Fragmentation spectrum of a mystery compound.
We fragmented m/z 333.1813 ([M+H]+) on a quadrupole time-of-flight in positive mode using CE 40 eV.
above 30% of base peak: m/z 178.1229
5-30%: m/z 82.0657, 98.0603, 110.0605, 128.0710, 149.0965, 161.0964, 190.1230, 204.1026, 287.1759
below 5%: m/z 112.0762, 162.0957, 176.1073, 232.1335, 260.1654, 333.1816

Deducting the [M+H]+ adduct from the precursor gives 333.1813 - 1.0073 = 332.1740 Da.
Accurate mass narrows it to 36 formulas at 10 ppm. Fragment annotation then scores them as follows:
C18H24N2O4 +1.3 ppm, 99%
C12H25N6O3P +4.4 ppm, 96%
C13H22F2N6O2 -9.7 ppm, 96%
Top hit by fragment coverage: C18H24N2O4 [+1.3 ppm, RDBE 8]
Assigned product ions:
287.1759 C17H23N2O2+, loss of formic acid (or H2O + CO) (CH2O2)
204.1026 C12H14NO2+, loss of C6H11NO2
178.1229 C11H16NO+, loss of C7H9NO3
161.0964 C11H13O+, loss of C7H12N2O3
149.0965 C10H13O+, loss of C8H12N2O3
128.0710 C6H10NO2+, loss of C12H15NO2
110.0605 C6H8NO+, loss of C12H17NO3
98.0603 C5H8NO+, loss of C13H17NO3
82.0657 C5H8N+, loss of C13H17NO4
Interpreted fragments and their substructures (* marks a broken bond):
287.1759 *C1CCC(C(=O)N2CCc3cccc(OC)c3CC2)CN1
204.1026 *C(=O)N1CCc2cccc(OC)c2CC1
178.1229 *N1CCc2cccc(OC)c2CC1
161.0964 *CCc1cccc(OC)c1CC*
Correct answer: COc1cccc2c1CCN(C(=O)C1CCC(C(=O)O)NC1)CC2 with formula C18H24N2O4
Heads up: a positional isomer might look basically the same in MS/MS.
